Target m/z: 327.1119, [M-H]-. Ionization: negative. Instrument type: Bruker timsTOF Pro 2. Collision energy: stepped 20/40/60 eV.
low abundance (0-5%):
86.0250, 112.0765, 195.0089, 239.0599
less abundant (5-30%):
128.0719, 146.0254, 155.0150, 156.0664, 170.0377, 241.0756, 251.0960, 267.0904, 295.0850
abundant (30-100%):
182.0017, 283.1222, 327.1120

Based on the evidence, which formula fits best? C15H21ClN2O4. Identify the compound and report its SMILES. COc1cc(Cl)c(C)cc1NC(=O)CN(CC(=O)O)C(C)C.
